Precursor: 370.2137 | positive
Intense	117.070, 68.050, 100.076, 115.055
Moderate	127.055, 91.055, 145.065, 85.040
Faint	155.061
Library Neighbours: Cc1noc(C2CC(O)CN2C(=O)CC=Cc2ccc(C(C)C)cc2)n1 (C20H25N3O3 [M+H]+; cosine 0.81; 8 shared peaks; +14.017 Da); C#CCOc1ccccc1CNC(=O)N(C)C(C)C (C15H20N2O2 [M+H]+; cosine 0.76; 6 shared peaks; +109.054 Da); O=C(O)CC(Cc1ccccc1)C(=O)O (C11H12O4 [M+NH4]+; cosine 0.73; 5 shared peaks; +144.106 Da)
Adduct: [M+H]+
Formula: C21H27N3O3
Precursor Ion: C21H28N3O3+
Fragments: 127.055 C10H7+, 117.070 C9H9+, 115.055 C9H7+, 100.076 C5H10NO+, 68.050 C4H6N+
Smiles: COC1CC(c2nnc(C)o2)N(C(=O)CC=Cc2ccc(C(C)C)cc2)C1
Name: 1-[(2R,4S)-4-methoxy-2-(5-methyl-1,3,4-oxadiazol-2-yl)pyrrolidin-1-yl]-4-[4-(propan-2-yl)phenyl]but-3-en-1-one
Instrument: Bruker timsTOF Pro 2
Collision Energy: 60 eV
Ccs: 199.5
